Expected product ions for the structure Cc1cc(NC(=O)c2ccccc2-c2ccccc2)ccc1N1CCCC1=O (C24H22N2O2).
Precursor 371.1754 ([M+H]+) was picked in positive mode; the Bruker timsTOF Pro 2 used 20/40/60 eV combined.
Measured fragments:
[151.0549,5] "C12H7+"
[152.0626,34] "C12H8+"
[153.0704,61] "C12H9+"
[181.0654,100] "C13H9O+"
[189.1028,2] "C11H13N2O+"
[371.1764,75] "C24H23N2O2+"
CCS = 195.9
